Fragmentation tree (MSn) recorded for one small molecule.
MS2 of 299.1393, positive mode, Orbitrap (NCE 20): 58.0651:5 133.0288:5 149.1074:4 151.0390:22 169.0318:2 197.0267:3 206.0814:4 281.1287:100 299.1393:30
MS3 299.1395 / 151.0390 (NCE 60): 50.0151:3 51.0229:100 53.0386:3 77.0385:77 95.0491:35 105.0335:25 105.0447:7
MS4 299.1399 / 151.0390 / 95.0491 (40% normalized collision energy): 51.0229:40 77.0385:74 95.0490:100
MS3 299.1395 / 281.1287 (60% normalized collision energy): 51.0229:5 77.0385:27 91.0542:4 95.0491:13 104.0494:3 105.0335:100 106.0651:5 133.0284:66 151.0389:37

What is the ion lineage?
C17H19N2O3+, minus C9H12N2 gives C8H7O3+, minus C2O2 gives C6H7O+
C17H19N2O3+, minus H2O gives C17H17N2O2+
{"adduct": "[M+H]+", "formula": "C17H18N2O3", "smiles": "O=C(O)c1cccc2c1OCCN(CCc1cccnc1)C2"}
